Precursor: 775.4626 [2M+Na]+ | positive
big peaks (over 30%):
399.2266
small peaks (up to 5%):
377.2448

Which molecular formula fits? C21H32N2O4
Instrument: Bruker timsTOF Pro 2
CE: 40 eV
Collision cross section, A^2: 273.6
